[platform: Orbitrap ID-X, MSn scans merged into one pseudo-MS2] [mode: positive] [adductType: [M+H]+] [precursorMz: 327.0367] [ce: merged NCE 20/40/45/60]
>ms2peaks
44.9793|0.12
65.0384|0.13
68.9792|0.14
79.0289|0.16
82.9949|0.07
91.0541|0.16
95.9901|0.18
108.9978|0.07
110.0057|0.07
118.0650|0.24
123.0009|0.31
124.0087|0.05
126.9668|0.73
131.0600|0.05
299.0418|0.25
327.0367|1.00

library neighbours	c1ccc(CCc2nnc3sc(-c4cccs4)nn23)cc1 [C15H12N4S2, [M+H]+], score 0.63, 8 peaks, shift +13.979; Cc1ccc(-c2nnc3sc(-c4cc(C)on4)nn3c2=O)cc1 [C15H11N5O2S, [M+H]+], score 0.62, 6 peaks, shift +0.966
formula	C15H10N4OS2
fragments	299.0418 C14H11N4S2+, 91.0541 C7H7+, 82.9949 C4H3S+
smiles	Cc1ccc(-c2nnc3sc(-c4cccs4)nn3c2=O)cc1
